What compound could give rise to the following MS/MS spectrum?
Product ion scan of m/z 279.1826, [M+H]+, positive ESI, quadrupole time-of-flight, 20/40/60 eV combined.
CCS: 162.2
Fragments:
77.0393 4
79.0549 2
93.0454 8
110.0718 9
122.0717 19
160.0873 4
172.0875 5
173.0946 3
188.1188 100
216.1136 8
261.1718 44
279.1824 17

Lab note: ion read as [M+H]+, so M = 279.1826 - 1.0073 = 278.1753 Da.
We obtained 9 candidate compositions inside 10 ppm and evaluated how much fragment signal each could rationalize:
C11H23FN4O3 -0.3 ppm, 77%
C12H27N2O3P -2.2 ppm, 91%
C13H27ClN2O2 -2.8 ppm, 81%
C14H22N4O2 +3.8 ppm, 94%
C9H20F2N8 -9.3 ppm, 58%
Tie-break: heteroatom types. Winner C14H22N4O2 (+3.8 ppm, RDBE 6); runner-up C12H27N2O3P needs more element kinds.
Breaking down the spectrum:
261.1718 C14H21N4O+, loss of water (H2O)
216.1136 C12H14N3O+, loss of C2H9NO
188.1188 C11H14N3+, loss of C3H9NO2
172.0875 C10H10N3+, loss of C4H13NO2
160.0873 C9H10N3+, loss of C5H13NO2
122.0717 C6H8N3+, loss of C8H15NO2
110.0718 C5H8N3+, loss of C9H15NO2
93.0454 C5H5N2+, loss of C9H18N2O2
77.0393 C6H5+, loss of C8H18N4O2
Rough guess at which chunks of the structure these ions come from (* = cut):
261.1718 *C1(CC(=O)N(C)C)CCCN(c2ncc(C)cn2)C1
216.1136 *C(=O)CC1(*)CCCN(c2ncc(C)cn2)C1
188.1188 *CC1(*)CCCN(c2ncc(C)cn2)C1
172.0875 *C1(*)CCCN(c2ncc(C)cn2)C1
Hence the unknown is Cc1cnc(N2CCCC(O)(CC(=O)N(C)C)C2)nc1, corresponding to C14H22N4O2.
